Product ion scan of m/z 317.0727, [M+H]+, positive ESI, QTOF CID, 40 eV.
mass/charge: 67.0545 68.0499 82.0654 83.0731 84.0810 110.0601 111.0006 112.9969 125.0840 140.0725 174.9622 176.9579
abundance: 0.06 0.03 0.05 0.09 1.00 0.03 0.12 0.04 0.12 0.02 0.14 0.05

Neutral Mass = 316.0648
Precursor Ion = C13H18ClN2O3S+
Fragments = 174.9622 C6H4ClO2S+, 125.0840 C7H11NO+, 84.0810 C5H10N+
Diagnostic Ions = 84.0810 = tetrahydropyridinium (piperidine type)
Formula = C13H17ClN2O3S
Rdbe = 6
Groups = amide; sulfone; primary amine; benzene ring; piperidine; aryl chloride
Smiles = NC1CCCN(C(=O)CS(=O)(=O)c2ccc(Cl)cc2)C1
Name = 1-(3-aminopiperidin-1-yl)-2-(4-chlorobenzenesulfonyl)ethan-1-one
